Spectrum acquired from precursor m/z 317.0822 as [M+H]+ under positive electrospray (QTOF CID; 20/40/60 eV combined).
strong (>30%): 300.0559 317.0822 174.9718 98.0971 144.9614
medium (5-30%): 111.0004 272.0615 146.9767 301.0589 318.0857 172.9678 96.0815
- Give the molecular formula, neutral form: C14H18Cl2N2O2
- Structural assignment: CC1CC(N)CCN1C(=O)COc1cc(Cl)ccc1Cl
- Which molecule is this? 1-(4-amino-2-methylpiperidin-1-yl)-2-(2,5-dichlorophenoxy)ethan-1-one
